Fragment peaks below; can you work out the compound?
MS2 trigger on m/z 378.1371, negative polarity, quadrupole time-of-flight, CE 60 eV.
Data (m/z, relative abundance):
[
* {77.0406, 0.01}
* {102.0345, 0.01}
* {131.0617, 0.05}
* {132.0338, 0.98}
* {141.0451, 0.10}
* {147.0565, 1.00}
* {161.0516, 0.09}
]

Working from [M-H]-: M = 378.1371 + 1.0073 = 379.1444 Da.
93 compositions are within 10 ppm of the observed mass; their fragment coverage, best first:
C20H18FN5O2 -0.2 ppm, 100%
C21H22N3O2P -1.5 ppm, 100%
C15H19ClFN9 +2.1 ppm, 100%
C15H21F4N5S -2.6 ppm, 100%
C17H19F2N5O3 -3.2 ppm, 100%
On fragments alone C20H18FN5O2 and C21H22N3O2P are a draw. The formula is C20H18FN5O2 (-0.2 ppm, RDBE 14).
Fragment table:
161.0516 C9H6FN2-, loss of C11H11N3O2
147.0565 C8H7N2O-, loss of C12H10FN3O
141.0451 C9H5N2-, loss of C11H12FN3O2
131.0617 C8H7N2-, loss of C12H10FN3O2
Structural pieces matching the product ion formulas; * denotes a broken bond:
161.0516 *c1ccc(-n2ccnc2)c(F)c1
147.0565 *n1c(=O)n(C)c2ccccc21
141.0451 *c1ccc(-n2ccnc2)c(*)c1
So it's Cn1c(=O)n(CC(=O)NCc2ccc(-n3ccnc3)c(F)c2)c2ccccc21, which fits C20H18FN5O2.
